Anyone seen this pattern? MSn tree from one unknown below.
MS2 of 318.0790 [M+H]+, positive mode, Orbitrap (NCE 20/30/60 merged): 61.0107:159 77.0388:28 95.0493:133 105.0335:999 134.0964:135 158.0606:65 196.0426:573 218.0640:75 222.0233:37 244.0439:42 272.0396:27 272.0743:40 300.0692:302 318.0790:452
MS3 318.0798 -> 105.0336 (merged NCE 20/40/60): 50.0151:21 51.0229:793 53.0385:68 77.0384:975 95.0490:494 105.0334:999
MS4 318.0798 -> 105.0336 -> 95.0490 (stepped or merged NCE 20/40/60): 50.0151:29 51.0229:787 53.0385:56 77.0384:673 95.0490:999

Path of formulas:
C16H16NO4S+ -(C9H11NO3S)-> C7H5O+
Question: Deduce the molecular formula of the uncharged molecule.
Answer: C16H15NO4S
Question: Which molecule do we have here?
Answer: (8-benzoyl-5-oxo-2,3,6,7-tetrahydro-5H-[1,3]thiazolo[3,2-a]pyridin-6-yl)acetic acid
Question: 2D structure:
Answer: O=C(O)CC1CC(C(=O)c2ccccc2)=C2SCCN2C1=O
